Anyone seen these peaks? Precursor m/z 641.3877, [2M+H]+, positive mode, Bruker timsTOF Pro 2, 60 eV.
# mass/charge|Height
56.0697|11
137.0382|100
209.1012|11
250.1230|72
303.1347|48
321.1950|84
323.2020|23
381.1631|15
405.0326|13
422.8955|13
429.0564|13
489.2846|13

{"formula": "C18H25FN2O2", "rdbe": "7", "smiles": "C1CC(N)CC(C2CCN(C(=O)c3cccc(F)c3C)CC2)O1"}
